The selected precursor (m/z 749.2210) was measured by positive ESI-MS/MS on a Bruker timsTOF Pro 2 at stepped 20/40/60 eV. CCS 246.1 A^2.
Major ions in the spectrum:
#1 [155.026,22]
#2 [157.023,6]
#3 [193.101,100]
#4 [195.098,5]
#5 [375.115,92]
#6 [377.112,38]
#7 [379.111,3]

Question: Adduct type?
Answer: [2M+H]+
Question: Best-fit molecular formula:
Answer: C16H23ClN2O4S
Question: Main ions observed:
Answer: 155.026 C8H8ClO+
Question: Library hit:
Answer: N-({1-[2-(5-chloro-2-methoxyphenyl)acetyl]piperidin-2-yl}methyl)methanesulfonamide
Question: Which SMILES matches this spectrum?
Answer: COc1ccc(Cl)cc1CC(=O)N1CCCCC1CNS(C)(=O)=O
